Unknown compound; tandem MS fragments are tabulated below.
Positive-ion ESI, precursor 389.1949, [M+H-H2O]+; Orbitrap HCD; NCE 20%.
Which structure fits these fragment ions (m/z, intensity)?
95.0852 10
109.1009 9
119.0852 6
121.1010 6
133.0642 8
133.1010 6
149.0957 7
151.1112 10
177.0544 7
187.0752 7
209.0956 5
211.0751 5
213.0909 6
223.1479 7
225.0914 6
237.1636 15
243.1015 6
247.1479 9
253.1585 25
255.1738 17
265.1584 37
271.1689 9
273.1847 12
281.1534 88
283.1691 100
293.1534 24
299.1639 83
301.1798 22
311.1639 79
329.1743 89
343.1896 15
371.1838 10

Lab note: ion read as [M+H-H2O]+, so M = 389.1949 + 17.0033 = 406.1982 Da.
Considering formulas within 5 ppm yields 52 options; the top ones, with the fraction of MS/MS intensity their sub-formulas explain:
C16H31N4O6P +0.2 ppm, 95%
C15H27FN6O6 +1.4 ppm, 94%
C22H30O7 -2.4 ppm, 92%
Coverage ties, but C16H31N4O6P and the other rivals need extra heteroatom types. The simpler C22H30O7 is right (-2.4 ppm; RDBE 8).
Peak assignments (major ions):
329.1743 C20H25O4+, loss of acetic acid (C2H4O2)
311.1639 C20H23O3+, loss of C2H6O3
301.1798 C19H25O3+, loss of C3H4O3
299.1639 C19H23O3+, loss of C3H6O3
293.1534 C20H21O2+, loss of C2H8O4
283.1691 C19H23O2+, loss of C3H6O4
281.1534 C19H21O2+, loss of C3H8O4
Where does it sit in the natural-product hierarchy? Terpenoids; Diterpenoids; Kaurane and Phyllocladane diterpenoids
Assigned: Lasiokaurin / C22H30O7 / C=C1C(=O)C23C(O)C1CCC2C12COC3(O)C(O)C1C(C)(C)CCC2OC(C)=O
Stereochemical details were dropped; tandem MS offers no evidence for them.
